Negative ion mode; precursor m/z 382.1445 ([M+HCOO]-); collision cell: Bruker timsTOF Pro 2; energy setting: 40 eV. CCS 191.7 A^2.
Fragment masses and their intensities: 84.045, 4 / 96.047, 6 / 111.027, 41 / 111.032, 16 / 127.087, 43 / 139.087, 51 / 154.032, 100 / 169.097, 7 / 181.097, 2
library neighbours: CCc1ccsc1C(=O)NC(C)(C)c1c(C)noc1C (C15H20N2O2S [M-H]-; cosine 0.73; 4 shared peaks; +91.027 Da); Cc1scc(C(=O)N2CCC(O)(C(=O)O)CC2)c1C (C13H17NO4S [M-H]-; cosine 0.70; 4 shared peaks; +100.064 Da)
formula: C16H23N3O3S
smiles: CC(=O)N1CCN(C(=O)CCNC(=O)CCc2ccsc2)CC1
